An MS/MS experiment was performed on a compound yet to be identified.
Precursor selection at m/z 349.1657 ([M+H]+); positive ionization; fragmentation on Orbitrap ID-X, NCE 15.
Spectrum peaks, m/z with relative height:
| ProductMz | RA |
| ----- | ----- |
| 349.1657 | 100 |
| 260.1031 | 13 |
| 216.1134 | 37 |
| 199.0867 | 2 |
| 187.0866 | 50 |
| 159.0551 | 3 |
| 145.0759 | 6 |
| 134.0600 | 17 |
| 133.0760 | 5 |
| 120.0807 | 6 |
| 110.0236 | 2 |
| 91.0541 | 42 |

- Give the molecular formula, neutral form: C20H20N4O2
- Structure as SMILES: Cc1ccc(NC(=O)N2CC(c3nc(Cc4ccccc4)no3)C2)cc1
